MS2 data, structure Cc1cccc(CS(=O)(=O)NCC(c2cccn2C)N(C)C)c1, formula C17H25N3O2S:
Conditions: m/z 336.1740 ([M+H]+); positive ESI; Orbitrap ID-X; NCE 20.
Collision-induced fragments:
105.070 : 416
108.081 : 28
121.076 : 106
122.084 : 752
146.097 : 46
184.112 : 50
198.128 : 77
210.128 : 51
227.155 : 999
291.117 : 515
